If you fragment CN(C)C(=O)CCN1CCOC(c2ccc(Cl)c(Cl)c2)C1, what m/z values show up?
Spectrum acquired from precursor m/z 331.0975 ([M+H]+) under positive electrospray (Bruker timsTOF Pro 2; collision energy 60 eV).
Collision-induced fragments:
m/e,Height [%]
101.039,24.9
102.047,44.2
115.055,24.8
117.069,13.3
137.015,61.1
151.020,14.4
158.977,83.4
162.023,21.7
164.027,100.0
172.995,11.6
178.041,19.1
179.051,32.0
CCS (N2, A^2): 172.2
